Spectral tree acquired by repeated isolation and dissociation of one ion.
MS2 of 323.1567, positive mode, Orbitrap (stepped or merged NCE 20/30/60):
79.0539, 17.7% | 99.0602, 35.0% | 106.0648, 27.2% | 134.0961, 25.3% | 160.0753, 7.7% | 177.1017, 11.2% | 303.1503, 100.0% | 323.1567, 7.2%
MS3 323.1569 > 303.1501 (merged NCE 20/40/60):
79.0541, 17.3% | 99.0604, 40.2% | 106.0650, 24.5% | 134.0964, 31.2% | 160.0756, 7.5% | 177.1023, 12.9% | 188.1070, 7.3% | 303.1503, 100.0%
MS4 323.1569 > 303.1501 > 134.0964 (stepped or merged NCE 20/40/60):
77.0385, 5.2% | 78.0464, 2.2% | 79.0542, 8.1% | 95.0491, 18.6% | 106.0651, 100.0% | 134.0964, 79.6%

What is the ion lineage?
C17H21F2N2O2+ -(FH)-> C17H20FN2O2+ -(C8H8FNO2)-> C9H12N+
- Ionization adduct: [M+H]+
- Molecular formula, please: C17H20F2N2O2
- Structure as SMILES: NC(=O)c1cccc2c1CCCN2C(=O)C1CCC(F)(F)CC1
